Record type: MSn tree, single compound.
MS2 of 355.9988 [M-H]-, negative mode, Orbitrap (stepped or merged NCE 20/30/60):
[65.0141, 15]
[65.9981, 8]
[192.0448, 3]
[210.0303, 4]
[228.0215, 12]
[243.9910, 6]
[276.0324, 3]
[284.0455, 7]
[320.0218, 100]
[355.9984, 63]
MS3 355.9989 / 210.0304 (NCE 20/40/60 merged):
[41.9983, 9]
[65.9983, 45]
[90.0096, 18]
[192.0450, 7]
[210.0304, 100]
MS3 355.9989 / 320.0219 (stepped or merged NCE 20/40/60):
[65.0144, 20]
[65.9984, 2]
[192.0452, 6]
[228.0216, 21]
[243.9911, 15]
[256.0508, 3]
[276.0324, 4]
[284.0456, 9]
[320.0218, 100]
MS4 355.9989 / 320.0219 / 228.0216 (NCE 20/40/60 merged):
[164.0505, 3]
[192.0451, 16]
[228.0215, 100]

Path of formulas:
C17H8Cl2N3O2-, minus C6H4Cl2 gives C11H4N3O2-
C17H8Cl2N3O2-, minus ClH gives C17H7ClN3O2-
Give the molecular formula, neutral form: C17H9Cl2N3O2
Output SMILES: c1cc(C(O)=C(C#N)c2nc3ccccc3c(=O)[nH]2)c(Cl)cc1Cl
Name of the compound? Ciliobrevin A
